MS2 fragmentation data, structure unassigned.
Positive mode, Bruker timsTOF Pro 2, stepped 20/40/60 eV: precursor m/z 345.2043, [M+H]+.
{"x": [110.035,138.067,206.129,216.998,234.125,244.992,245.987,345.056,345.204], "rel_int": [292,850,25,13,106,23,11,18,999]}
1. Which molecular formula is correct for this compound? C17H24N6O2
2. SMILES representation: C1CCC2(c3nnc(CC)o3)CN(C(=O)c3nn(CC)nc3C)CC12
